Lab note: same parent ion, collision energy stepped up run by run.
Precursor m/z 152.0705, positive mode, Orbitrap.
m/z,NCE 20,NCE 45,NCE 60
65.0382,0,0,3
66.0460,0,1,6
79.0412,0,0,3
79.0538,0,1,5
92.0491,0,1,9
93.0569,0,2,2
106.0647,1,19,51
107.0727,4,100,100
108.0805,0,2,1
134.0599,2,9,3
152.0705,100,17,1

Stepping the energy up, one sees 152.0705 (C8H10NO2+) lose its lead to 107.0727 (C7H9N+).
- By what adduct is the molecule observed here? [M+H]+
- Composition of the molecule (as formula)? C8H9NO2
- In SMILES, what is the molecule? Cc1ncccc1CC(=O)O
